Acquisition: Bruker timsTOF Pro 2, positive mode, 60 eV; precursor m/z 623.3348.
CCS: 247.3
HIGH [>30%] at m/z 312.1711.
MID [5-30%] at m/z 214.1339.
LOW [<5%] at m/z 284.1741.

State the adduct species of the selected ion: [2M+H]+. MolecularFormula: C18H21N3O2. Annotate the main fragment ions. 312.1711 C18H22N3O2+, 214.1339 C13H16N3+. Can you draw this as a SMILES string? c1ccc(-c2cn3c(n2)CCCC3)cc1NC(=O)C1CCCO1.
